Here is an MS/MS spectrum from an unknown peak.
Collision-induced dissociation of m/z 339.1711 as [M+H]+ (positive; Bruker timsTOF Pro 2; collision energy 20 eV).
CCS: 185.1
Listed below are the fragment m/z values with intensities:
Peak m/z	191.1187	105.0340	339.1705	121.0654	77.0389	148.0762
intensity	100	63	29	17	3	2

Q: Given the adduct [M+H]+, what is the neutral mass? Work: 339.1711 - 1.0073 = 338.1638 Da.
10 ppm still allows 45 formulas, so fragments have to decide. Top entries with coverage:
C13H22N8OS +0.3 ppm, 100%
C17H23FN2O4 -1.1 ppm, 100%
C20H22N2O3 +2.3 ppm, 100%
C15H23ClN6O +4.8 ppm, 100%
C14H23N6O2P +5.4 ppm, 100%
Tie-break: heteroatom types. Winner C20H22N2O3 (+2.3 ppm, RDBE 11); runner-up C13H22N8OS needs more element kinds.
My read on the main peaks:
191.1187 C11H15N2O+, loss of C9H8O2
121.0654 C8H9O+, loss of C12H14N2O2; methoxybenzyl
105.0340 C7H5O+, loss of C13H18N2O2; benzoyl
These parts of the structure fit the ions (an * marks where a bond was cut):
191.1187 *N1CCN(C(=O)c2ccccc2)CC1
121.0654 *Cc1ccc(OC)cc1
105.0340 *C(=O)c1ccccc1
Assigned: 1-(4-benzoylpiperazin-1-yl)-2-(4-methoxyphenyl)ethan-1-one / C20H22N2O3 / COc1ccc(CC(=O)N2CCN(C(=O)c3ccccc3)CC2)cc1
